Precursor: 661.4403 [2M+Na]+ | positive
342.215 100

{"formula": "C18H29N3O2", "precursor_ion": "C36H58N6NaO4+", "instrument": "Bruker timsTOF Pro 2", "collision_energy": "20 eV", "ccs": "267.9"}
